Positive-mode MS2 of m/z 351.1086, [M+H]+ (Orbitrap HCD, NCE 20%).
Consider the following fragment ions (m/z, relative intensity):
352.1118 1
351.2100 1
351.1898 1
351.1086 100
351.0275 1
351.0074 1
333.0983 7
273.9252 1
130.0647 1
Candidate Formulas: C18H14N4O4 (-0.5 ppm), C10H16ClFN8O3 (-1.3 ppm), C20H21Cl2F (+2.5 ppm), C11H11FN10O3 (+3.9 ppm); 52 CHNOPSFCl formulas within 5 ppm
Formula: C18H14N4O4
Fragments: 333.0983 C18H13N4O3+
Neutral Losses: H2O (water) to 333.0983
Rdbe: 14
Smiles: O=C(O)c1ccc(Nc2ccnc(Nc3cccc(C(=O)O)c3)n2)cc1
